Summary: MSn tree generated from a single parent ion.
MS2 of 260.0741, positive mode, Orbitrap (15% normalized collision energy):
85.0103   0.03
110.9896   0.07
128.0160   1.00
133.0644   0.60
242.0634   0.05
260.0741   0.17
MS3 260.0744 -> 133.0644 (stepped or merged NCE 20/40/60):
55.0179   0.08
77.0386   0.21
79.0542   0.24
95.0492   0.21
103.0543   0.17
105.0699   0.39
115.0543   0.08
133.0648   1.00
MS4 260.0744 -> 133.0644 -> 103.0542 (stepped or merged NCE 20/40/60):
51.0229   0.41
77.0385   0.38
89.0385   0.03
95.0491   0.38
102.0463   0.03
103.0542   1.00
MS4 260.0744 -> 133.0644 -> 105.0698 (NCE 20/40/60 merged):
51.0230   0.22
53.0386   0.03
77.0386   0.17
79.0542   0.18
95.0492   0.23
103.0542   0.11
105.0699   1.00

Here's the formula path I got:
C14H14NO2S+ -(C5H5NOS)-> C9H9O+ -(CH2O)-> C8H7+
C14H14NO2S+ -(C5H5NOS)-> C9H9O+ -(CO)-> C8H9+
ADDUCT	[M+H]+
FORMULA	C14H13NO2S
SMILES	O=C(NC1c2ccccc2CC1O)c1ccsc1
